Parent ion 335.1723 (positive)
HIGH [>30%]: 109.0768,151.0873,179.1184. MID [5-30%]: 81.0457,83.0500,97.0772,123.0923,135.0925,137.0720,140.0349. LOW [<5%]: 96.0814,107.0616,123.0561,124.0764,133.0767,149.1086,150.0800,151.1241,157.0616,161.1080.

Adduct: [M+H]+
Candidate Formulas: C19H21F3N2 (-2.0 ppm), C16H22N4O4 (+2.7 ppm), C10H24F2N4O6 (-4.1 ppm); 33 CHNOPSFCl formulas within 10 ppm
Formula: C16H22N4O4
Fragments: 179.1184 C10H15N2O+, 151.0873 C8H11N2O+, 140.0349 C6H6NO3+, 123.0923 C7H11N2+, 109.0768 C6H9N2+, 97.0772 C5H9N2+, 83.0500 C5H7O+, 81.0457 C4H5N2+
Smiles: c1c(C2OCCCC2NC(=O)c2cc(COC)on2)cnn1CC
Name: N-[(2R,3S)-2-(1-ethyl-1H-pyrazol-4-yl)oxan-3-yl]-5-(methoxymethyl)-1,2-oxazole-3-carboxamide
Instrument: Bruker timsTOF Pro 2
Collision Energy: 40 eV
Ccs: 183.7
